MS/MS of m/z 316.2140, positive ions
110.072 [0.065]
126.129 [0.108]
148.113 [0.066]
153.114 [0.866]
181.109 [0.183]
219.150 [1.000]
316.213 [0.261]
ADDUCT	[M+H]+
FORMULA	C17H25N5O
SMILES	Cc1cc(C)c(NC(=O)CN(C)Cc2nnc(C)n2C)c(C)c1
INSTRUMENT	Bruker timsTOF Pro 2
COLLISION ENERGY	20 eV
CCS	182.5
